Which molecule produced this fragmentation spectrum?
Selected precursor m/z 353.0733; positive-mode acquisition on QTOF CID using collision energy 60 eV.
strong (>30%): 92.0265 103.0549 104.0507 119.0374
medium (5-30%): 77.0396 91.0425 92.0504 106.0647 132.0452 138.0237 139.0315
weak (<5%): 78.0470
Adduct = [M+H]+
Fragments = 139.0315 C8H8Cl+, 104.0507 C7H6N+, 103.0549 C8H7+
Formula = C16H17ClN2O3S
Groups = amide; aniline nitrogen; sulfonamide; benzene ring; aryl chloride
Smiles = CS(=O)(=O)Nc1ccccc1C(=O)NCCc1ccc(Cl)cc1
